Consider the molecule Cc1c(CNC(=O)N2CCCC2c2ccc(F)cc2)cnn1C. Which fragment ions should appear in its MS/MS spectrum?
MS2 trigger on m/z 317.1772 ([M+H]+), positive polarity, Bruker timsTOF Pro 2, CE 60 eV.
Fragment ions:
{"mz": [82.065,97.076,109.045,109.076,129.070,134.053,149.077,152.082],
 "height": [2,12,24,100,2,4,6,8],
 "annotation": ["C5H8N+","C5H9N2+","C7H6F+","C6H9N2+","C10H9+","C9H7F+","C10H10F+","C7H10N3O+"]}
